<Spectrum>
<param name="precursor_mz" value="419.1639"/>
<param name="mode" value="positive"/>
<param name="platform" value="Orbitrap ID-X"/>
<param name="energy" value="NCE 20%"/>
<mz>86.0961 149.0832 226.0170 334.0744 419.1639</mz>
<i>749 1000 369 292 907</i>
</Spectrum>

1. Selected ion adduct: [M+H]+
2. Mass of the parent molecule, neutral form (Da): 418.1562
3. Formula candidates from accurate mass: C12H25F6N4O3P (-0.5 ppm), C16H25Cl2FN8 (+0.7 ppm), C21H26N2O5S (+0.9 ppm), C15H24F5N4O2P (+2.2 ppm); 80 CHNOPSFCl formulas within 5 ppm
4. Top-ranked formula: C21H26N2O5S
5. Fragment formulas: 334.0744 C16H16NO5S+, 226.0170 C9H8NO4S+, 149.0832 C9H11NO+, 86.0961 C5H12N+
6. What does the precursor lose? C5H11N (piperidine) to 334.0744
7. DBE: 10
8. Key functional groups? methoxy; tertiary amine; sulfonamide; benzene ring; piperidine
9. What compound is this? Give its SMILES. COc1ccccc1C(CNS(=O)(=O)c1ccc2c(c1)OCO2)N1CCCCC1
